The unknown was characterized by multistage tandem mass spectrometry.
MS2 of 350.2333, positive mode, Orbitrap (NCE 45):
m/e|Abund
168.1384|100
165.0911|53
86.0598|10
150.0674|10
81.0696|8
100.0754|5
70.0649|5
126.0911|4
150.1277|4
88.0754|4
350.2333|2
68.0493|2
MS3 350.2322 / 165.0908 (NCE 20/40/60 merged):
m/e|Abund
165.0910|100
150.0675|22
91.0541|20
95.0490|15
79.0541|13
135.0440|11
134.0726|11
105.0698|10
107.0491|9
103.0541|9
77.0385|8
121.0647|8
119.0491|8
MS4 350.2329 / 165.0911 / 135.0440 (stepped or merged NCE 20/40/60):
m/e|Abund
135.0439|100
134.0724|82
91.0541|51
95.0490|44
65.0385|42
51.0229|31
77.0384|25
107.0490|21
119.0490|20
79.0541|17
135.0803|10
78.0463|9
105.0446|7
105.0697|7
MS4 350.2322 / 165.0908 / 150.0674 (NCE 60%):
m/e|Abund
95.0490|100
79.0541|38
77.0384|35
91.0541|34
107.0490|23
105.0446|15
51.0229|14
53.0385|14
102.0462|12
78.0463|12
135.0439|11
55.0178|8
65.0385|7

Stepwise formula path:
C20H32NO4+, minus C10H19NO2 gives C10H13O2+, minus C2H6 gives C8H7O2+
C20H32NO4+, minus C10H19NO2 gives C10H13O2+, minus CH3 gives C9H10O2+
ADDUCT: [M+H]+
FORMULA: C20H31NO4
CLASS: Phenols / Tyrosols and derivatives
SMILES: C1CCCC(N2CCC(O)C2)C1OCCc1ccc(OC)c(OC)c1
NAME: Vernakalant
